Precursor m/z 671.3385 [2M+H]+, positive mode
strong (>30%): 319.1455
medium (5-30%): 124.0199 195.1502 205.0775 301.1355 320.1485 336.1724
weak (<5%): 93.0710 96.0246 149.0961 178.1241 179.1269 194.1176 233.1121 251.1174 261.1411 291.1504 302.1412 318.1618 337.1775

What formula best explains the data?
C17H22FN3O3
What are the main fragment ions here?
319.1455 C17H20FN2O3+, 291.1504 C16H20FN2O2+, 251.1174 C16H15N2O+, 205.0775 C11H10FN2O+, 194.1176 C11H16NO2+
What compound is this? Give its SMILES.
C(N)(=O)C1CCOC1CC1CCN(C(=O)c2cncc(F)c2)CC1
Which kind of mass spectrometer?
Bruker timsTOF Pro 2
Collision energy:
60 eV
Collision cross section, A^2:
247.1
